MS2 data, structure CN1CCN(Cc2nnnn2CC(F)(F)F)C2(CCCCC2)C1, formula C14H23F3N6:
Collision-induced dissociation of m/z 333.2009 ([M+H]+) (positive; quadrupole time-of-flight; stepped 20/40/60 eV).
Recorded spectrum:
tall (30-100%) at m/z 181.1706 [C11H21N2+].
medium (5-30%) at m/z 95.0864 [C7H11+], 124.1127 [C8H14N+], 138.1283 [C9H16N+], 333.2012 [C14H24F3N6+].
short (0-5%) at m/z 137.0331, 152.1440 [C10H18N+].
